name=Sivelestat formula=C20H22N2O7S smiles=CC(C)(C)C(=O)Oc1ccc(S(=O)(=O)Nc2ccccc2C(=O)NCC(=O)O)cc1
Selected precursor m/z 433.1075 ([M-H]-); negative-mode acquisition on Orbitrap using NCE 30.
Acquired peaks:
**TALL (>30%)** 156.9956 389.1157
**MEDIUM (5-30%)** 223.0860 287.0479 331.0378 433.1055
**SHORT (<5%)** 208.0635
